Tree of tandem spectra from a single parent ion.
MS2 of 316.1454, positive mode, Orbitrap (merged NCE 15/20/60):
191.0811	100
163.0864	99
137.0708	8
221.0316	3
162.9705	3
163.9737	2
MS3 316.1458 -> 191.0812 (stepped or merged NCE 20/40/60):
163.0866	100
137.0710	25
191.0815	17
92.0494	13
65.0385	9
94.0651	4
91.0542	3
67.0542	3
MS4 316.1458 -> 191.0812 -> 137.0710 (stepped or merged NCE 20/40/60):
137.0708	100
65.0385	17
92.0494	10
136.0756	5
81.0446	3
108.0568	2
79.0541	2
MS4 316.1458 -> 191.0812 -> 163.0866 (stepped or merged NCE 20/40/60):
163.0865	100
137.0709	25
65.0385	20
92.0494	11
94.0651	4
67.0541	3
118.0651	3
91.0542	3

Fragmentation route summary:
C17H19FN3O2+ -(C7H8FN)-> C10H11N2O2+ -(C3H2O)-> C7H9N2O+
C17H19FN3O2+ -(C7H8FN)-> C10H11N2O2+ -(CO)-> C9H11N2O+
Which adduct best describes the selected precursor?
[M+H]+
Formula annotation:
C17H18FN3O2
Enter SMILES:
Cc1ccc(F)cc1NC(=O)C(C)n1nc2c(cc1=O)CCC2
